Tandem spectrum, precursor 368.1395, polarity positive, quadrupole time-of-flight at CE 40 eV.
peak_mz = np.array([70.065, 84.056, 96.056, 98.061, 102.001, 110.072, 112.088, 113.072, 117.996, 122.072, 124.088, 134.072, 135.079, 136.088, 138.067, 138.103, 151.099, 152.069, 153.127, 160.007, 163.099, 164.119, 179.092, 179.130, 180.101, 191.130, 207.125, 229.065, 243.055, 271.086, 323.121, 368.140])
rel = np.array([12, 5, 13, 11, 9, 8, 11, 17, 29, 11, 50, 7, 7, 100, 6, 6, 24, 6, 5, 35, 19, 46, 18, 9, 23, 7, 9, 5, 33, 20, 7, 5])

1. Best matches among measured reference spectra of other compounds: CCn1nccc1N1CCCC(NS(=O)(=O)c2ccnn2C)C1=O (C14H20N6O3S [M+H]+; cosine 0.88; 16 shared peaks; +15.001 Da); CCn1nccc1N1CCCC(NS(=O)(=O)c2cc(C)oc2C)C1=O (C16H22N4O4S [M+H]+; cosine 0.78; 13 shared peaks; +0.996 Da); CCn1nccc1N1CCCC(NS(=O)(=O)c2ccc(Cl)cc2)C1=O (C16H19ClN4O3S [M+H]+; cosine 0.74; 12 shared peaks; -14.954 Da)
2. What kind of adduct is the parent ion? [M+H]+
3. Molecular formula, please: C15H21N5O4S
4. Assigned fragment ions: 271.086 C10H15N4O3S+; 243.055 C8H11N4O3S+; 164.119 C9H14N3+; 160.007 C5H6NO3S+; 151.099 C7H11N4+; 136.088 C7H10N3+; 124.088 C6H10N3+; 117.996 C3H4NO2S+
5. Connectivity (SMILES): CCn1nccc1N1CCCC(NS(=O)(=O)c2c(C)noc2C)C1=O
